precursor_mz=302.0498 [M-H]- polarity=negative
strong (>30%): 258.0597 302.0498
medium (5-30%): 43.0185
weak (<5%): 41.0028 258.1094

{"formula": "C12H14FNO5S", "smiles": "Cc1cccc(S(=O)(=O)N2CCOC(C(=O)O)C2)c1F", "instrument": "Orbitrap ID-X", "collision_energy": "NCE 20"}
